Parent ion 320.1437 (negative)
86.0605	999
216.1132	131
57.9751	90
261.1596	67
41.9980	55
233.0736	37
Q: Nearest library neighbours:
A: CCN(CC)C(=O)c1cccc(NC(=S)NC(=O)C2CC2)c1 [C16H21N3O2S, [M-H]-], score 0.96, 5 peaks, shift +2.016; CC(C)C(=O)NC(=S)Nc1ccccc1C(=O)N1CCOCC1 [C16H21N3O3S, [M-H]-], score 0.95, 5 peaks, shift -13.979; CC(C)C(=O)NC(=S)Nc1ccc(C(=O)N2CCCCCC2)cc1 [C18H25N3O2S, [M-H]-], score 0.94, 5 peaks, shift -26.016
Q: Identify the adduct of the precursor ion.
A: [M-H]-
Q: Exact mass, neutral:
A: 321.1511
Q: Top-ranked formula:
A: C16H23N3O2S
Q: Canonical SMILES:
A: CCCC(=O)NC(=S)Nc1ccc(CN2CCOCC2)cc1
Q: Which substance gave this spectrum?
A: N-{[4-(morpholin-4-ylmethyl)phenyl]carbamothioyl}butanamide
Q: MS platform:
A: Orbitrap ID-X
Q: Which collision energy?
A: NCE 30
